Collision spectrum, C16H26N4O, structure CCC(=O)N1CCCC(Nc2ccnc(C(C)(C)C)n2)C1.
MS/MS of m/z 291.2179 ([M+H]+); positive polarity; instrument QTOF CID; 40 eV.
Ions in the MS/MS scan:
Mass	RelativeIntensity
84.082	1.00
152.119	0.55
140.108	0.40
291.219	0.30
137.095	0.10
122.072	0.03
218.166	0.03
136.087	0.02
CCS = 174.3
